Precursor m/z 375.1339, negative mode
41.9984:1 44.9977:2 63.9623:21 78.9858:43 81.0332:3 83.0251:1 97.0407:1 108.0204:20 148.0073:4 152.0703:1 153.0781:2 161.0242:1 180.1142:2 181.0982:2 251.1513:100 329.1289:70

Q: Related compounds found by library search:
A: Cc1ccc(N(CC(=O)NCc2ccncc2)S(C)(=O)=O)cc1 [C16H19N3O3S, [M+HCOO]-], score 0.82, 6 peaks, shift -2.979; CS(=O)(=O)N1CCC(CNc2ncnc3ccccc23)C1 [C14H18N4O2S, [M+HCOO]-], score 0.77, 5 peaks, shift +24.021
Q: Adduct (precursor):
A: [M+HCOO]-
Q: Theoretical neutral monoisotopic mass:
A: 330.1362
Q: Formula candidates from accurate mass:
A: C12H24ClFN2O5 (-0.2 ppm), C16H18F4N2O (+0.5 ppm), C14H15FN8O (+1.2 ppm), C13H22N4O4S (-1.5 ppm), C14H23N2O5P (+3.8 ppm); 29 CHNOPSFCl formulas within 5 ppm
Q: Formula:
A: C13H22N4O4S
Q: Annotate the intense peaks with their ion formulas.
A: 329.1289 C13H21N4O4S-, 251.1513 C12H19N4O2-, 78.9858 CH3O2S-
Q: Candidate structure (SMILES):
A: C1CC(Cn2cc(NC(=O)CN(C)S(C)(=O)=O)cn2)CCO1
Q: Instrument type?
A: Orbitrap ID-X, MSn scans merged into one pseudo-MS2
Q: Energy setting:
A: NCE 15/20/40/60 merged
